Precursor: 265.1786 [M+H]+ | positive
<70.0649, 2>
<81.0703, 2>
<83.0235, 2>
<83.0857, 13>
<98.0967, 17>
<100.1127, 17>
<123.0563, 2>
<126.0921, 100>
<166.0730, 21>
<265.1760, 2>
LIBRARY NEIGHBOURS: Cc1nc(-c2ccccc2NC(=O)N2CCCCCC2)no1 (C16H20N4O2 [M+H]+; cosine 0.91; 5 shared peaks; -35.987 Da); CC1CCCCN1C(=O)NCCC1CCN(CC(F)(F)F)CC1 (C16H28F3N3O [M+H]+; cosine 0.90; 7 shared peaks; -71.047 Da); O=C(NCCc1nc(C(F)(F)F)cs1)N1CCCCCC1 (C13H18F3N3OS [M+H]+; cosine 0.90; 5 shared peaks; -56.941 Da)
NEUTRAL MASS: 264.1699
FORMULA: C12H20N6O
PRECURSOR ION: C12H21N6O+
FRAGMENTS: 166.0730 C6H8N5O+, 126.0921 C7H12NO+, 100.1127 C6H14N+, 98.0967 C6H12N+, 83.0857 C6H11+
RDBE: 6
SMILES: CCC1CCCN1C(=O)NCc1nnnn1C1CC1
INSTRUMENT: Bruker timsTOF Pro 2
COLLISION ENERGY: 20/40/60 eV combined
CCS: 163.9
